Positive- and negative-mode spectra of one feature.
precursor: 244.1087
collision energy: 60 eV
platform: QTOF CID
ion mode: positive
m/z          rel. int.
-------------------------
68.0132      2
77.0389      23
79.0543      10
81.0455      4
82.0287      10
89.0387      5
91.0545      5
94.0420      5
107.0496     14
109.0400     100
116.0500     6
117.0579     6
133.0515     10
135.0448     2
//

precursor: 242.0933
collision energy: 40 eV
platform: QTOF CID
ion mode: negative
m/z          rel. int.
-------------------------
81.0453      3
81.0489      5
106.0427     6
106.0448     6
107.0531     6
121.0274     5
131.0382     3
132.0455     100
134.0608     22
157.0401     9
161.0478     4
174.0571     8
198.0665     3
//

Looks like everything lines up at 243.1014 from 244.1087 as [M+H]+, 243.1006 from 242.0933 as [M-H]- neutral.
formula: C13H13N3O2
fragments: from the [M+H]+ precursor, 133.0515 C8H7NO+; 109.0400 C5H5N2O+; 107.0496 C7H7O+; 79.0543 C6H7+; 77.0389 C6H5+
smiles: Cn1cc(C(=O)N2Cc3ccc(O)cc3C2)cn1
